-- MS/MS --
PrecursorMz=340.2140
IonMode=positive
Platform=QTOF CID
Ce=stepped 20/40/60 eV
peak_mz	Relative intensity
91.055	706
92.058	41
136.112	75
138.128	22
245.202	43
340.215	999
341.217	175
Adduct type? [M+H]+
Monoisotopic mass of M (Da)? 339.2059
Which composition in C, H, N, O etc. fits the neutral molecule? C19H25N5O
Structure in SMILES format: O=C(c1c[nH]nn1)N1CCCC1C1CCN(Cc2ccccc2)CC1
